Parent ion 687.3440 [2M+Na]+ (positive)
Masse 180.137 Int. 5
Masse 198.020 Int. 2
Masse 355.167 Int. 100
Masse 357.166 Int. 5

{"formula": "C15H28N2O4S", "fragments": "180.137 C9H19NNaO+", "smiles": "CC(CO)(NC(=O)NCC1CCS(=O)(=O)C1)C1CCCCC1", "name": "1-(2-cyclohexyl-1-hydroxypropan-2-yl)-3-[(1,1-dioxo-1lambda6-thiolan-3-yl)methyl]urea", "instrument": "Bruker timsTOF Pro 2", "collision_energy": "40 eV", "ccs": "255.0"}
